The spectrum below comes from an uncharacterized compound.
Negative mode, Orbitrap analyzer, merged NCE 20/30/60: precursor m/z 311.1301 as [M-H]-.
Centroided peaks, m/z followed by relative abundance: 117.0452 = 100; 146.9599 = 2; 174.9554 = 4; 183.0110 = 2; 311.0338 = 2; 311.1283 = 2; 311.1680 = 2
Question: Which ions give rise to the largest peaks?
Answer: 117.0452 C7H5N2-
Question: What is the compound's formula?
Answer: C20H16N4
Question: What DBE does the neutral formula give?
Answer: 15
Question: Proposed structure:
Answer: c1ccccc1N1C2=NN(c3ccccc3)C1N2c1ccccc1
Question: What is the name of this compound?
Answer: 3,5,6-Triphenyl-2,3,5,6-tetraazabicyclo[2.1.1]hex-1-ene
